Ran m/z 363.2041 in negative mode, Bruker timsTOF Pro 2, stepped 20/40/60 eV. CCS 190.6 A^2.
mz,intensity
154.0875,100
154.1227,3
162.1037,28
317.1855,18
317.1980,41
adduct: [M+HCOO]-
neutral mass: 318.2056
precursor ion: C18H27N4O4-
neutral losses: CH2O2 (formic acid from the adduct) to 317.1980
formula: C17H26N4O2
rdbe: 7
name: 3-[(1-hydroxycyclohexyl)methyl]-1-[2-(pyrrolidin-1-yl)pyridin-3-yl]urea
smiles: c1cnc(N2CCCC2)c(NC(=O)NCC2(O)CCCCC2)c1
